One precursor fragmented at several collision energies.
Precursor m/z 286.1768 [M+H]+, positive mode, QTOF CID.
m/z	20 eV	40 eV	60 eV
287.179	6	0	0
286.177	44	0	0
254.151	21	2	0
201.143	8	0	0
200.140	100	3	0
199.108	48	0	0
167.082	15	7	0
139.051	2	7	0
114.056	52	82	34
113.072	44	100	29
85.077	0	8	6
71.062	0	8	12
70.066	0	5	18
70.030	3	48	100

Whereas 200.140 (C9H18N3O2+) is the most intense fragment under gentle conditions, 70.030 (C3H4NO+) prevails under harsh ones.
- What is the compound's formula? C13H23N3O4
- Annotation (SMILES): COCCC(=O)N1CCN(C(=O)N2CCOCC2)CC1
- Identified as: 3-methoxy-1-[4-(morpholine-4-carbonyl)piperazin-1-yl]propan-1-one
